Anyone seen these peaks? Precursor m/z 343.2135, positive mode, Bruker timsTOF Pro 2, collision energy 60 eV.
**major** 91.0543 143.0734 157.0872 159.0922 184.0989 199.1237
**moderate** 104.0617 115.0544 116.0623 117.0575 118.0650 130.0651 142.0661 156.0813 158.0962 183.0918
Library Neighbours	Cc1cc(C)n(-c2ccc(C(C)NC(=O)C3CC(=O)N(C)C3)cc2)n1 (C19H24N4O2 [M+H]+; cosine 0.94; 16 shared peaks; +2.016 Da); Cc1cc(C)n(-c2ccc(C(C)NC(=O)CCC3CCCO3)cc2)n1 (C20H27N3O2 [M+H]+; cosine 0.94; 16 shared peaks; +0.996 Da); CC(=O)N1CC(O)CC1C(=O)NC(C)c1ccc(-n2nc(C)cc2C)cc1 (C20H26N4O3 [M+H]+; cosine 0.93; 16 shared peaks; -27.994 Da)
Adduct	[M+H]+
Formula	C19H26N4O2
Precursor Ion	C19H27N4O2+
Smiles	COC1CNC(C(=O)NC(C)c2ccc(-n3nc(C)cc3C)cc2)C1
